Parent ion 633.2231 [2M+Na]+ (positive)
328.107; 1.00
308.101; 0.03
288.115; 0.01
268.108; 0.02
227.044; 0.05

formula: C15H16FN3O3
precursor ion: C30H32F2N6NaO6+
instrument: Bruker timsTOF Pro 2
collision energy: 60 eV
ccs: 228.2
